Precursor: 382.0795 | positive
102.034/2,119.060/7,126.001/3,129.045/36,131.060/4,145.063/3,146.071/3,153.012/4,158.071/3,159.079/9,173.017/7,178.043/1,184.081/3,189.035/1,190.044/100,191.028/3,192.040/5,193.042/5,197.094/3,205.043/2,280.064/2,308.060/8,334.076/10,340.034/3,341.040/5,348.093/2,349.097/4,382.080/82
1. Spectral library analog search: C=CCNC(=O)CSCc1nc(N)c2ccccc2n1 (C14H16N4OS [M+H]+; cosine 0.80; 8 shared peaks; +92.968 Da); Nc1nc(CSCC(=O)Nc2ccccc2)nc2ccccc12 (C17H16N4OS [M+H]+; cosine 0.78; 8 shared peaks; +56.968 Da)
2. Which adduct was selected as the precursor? [M+H]+
3. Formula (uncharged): C18H15N5OS2
4. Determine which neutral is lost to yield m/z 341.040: C3H5
5. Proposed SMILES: C=CCn1c(SCc2nc(N)c3ccccc3n2)nc2ccsc2c1=O
6. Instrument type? Bruker timsTOF Pro 2
7. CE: 20/40/60 eV combined
8. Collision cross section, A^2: 186.4
